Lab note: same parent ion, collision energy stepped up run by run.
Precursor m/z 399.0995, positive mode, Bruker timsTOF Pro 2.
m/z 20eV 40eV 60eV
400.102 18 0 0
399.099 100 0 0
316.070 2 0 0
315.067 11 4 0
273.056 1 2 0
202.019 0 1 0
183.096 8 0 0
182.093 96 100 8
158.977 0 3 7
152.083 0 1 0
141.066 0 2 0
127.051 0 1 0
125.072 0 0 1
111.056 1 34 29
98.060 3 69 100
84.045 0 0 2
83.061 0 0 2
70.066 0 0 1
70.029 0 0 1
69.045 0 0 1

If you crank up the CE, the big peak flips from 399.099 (C17H21Cl2N4O3+) to 98.060 (C5H8NO+).
Selected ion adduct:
[M+H]+
What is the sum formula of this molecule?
C17H20Cl2N4O3
What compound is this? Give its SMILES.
c1c(Cl)cc(Cl)cc1CN(C)C(=O)CN1CCOC(c2nnc(C)o2)C1
Identify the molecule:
N-[(3,5-dichlorophenyl)methyl]-N-methyl-2-[2-(5-methyl-1,3,4-oxadiazol-2-yl)morpholin-4-yl]acetamide
